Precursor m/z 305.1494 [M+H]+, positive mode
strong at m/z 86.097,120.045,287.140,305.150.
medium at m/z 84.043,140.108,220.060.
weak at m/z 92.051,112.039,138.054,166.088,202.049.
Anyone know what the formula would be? C16H20N2O4
Give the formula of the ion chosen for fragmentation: C16H21N2O4+
Major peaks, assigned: 287.140 C16H19N2O3+, 120.045 C7H6NO+, 86.097 C5H12N+
Proposed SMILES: CC(C)CN1CC(C(=O)Nc2cccc(C(=O)O)c2)CC1=O
Instrument: Bruker timsTOF Pro 2
CE: 20 eV
Collision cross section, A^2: 197.3
